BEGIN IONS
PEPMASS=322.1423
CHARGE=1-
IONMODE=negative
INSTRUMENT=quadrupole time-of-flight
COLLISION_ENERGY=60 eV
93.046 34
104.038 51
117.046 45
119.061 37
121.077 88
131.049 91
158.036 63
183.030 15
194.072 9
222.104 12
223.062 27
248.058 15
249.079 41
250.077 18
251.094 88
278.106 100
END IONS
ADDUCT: [M-H]-
FORMULA: C16H17N7O
GROUPS: amide; benzene ring; pyrazole
SMILES: Cn1nnnc1-c1cccc(NC(=O)c2[nH]nc3c2CCCC3)c1
